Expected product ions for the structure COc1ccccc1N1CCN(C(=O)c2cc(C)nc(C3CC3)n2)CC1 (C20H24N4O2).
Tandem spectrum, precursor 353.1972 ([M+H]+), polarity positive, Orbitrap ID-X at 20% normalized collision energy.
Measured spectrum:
150.0913=19  204.1132=100  230.1291=11  310.1552=9  335.1866=22  353.1971=65
